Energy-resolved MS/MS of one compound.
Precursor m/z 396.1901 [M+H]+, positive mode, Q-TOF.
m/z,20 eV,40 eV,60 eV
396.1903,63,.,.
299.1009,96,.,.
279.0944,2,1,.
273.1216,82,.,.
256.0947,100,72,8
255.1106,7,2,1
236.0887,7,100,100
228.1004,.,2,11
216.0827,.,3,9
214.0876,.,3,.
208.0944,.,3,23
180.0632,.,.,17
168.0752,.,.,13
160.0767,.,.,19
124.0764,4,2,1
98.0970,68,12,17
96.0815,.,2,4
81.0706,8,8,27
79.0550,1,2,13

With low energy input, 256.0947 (C13H13F3NO+) is the prominent product ion; with high energy input, 236.0887 (C13H12F2NO+) is.
Q: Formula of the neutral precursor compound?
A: C20H24F3N3O2
Q: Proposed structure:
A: FC(F)(F)c1cccc(C(CN2CCCC2=O)NC(=O)N2CC3CC2(C)C3)c1
